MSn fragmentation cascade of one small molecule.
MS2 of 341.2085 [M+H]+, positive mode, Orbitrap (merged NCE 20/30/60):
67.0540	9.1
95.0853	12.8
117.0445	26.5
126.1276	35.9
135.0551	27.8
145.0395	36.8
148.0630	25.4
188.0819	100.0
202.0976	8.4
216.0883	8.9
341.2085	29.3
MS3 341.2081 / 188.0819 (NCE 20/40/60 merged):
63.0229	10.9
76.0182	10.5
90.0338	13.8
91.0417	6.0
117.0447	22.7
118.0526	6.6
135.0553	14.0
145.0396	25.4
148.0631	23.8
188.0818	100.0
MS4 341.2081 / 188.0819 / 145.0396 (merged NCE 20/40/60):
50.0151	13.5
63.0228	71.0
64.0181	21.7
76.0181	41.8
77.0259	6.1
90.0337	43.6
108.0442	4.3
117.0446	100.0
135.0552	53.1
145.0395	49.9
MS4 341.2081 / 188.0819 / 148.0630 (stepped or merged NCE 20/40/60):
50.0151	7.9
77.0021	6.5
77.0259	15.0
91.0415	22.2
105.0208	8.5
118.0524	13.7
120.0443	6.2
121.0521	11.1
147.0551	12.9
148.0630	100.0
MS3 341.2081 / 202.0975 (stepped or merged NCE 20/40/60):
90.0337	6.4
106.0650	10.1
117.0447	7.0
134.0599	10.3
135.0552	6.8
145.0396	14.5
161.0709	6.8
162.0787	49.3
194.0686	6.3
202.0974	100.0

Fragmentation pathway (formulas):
C18H25N6O+, minus C8H15N3 gives C10H10N3O+, minus C2H5N gives C8H5N2O+
C18H25N6O+, minus C8H15N3 gives C10H10N3O+, minus C2H2N gives C8H8N2O+
C18H25N6O+, minus C7H13N3 gives C11H12N3O+
Q: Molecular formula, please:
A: C18H24N6O
Q: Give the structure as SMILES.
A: CN1CCN(C(=O)c2cncc(-n3ccnn3)c2)C2(CCCCC2)C1
Q: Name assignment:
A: 4-methyl-1-[5-(1H-1,2,3-triazol-1-yl)pyridine-3-carbonyl]-1,4-diazaspiro[5.5]undecane
